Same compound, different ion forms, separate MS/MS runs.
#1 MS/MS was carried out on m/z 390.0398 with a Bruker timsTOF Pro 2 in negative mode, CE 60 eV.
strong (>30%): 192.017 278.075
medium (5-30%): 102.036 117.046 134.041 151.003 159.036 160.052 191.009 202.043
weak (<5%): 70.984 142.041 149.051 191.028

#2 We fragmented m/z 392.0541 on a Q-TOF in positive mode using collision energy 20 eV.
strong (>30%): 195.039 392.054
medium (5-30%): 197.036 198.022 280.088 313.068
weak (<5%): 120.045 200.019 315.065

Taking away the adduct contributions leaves 391.0471 from 390.0398 as [M-H]-, 391.0468 from 392.0541 as [M+H]+.
1. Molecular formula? C17H14FN3O3S2
2. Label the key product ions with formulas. from the [M+H]+ precursor, 313.068 C16H12FN3OS+, 198.022 C8H8NO3S+, 195.039 C9H8FN2S+, 120.045 C7H6NO+
3. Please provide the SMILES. CS(=O)(=O)Nc1ccccc1C(=O)Nc1nc(-c2cccc(F)c2)cs1
